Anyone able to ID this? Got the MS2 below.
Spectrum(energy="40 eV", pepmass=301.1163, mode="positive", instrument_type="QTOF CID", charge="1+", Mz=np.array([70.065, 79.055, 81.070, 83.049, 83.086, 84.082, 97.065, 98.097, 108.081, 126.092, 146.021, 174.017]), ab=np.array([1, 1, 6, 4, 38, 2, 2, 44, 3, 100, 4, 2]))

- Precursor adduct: [M+H]+
- How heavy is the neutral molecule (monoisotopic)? 300.1086
- What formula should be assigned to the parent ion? C14H16F3N2O2+
- Peak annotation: 126.092 C7H12NO+; 98.097 C6H12N+; 83.086 C6H11+; 83.049 C5H7O+; 81.070 C6H9+
- What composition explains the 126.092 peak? C7H12NO+
- From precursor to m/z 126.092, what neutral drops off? C7H4F3NO
- Elemental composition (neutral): C14H15F3N2O2
- How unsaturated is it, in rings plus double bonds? 7
- Moieties: amide; benzene ring; aryl fluoride
- Structure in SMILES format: O=C(Nc1cc(F)c(F)c(F)c1)C(=O)N1CCCCCC1
